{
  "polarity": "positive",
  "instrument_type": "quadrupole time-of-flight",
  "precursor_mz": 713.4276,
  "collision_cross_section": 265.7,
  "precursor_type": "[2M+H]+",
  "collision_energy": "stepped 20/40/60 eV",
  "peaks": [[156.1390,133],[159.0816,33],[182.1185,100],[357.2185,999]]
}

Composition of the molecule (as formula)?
C21H28N2O3
Deduced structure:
COCC1(C2CCC2)CN(C(=O)NCCc2c(C)oc3ccccc23)C1
